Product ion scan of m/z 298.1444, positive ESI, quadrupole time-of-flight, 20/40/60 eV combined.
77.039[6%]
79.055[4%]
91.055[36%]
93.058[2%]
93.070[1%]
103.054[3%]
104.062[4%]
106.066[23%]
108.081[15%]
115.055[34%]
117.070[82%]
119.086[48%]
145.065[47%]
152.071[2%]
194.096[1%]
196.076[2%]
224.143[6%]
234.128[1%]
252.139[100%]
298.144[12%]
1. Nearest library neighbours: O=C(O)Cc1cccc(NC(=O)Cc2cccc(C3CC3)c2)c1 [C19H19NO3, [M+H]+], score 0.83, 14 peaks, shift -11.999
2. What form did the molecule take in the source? [M+H]+
3. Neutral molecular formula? C18H19NO3
4. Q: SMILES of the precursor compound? Cc1ccc(C)c(CC(=O)Nc2cccc(CC(=O)O)c2)c1
